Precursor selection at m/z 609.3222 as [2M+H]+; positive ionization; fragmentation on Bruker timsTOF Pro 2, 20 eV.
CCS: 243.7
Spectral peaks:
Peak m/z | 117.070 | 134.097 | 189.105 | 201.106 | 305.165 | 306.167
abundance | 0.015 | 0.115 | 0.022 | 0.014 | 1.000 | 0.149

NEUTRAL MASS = 304.1576
FORMULA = C20H20N2O
PRECURSOR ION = C40H41N4O2+
SMILES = O=C(CCc1c[nH]c2ccccc12)NC1CC1c1ccccc1
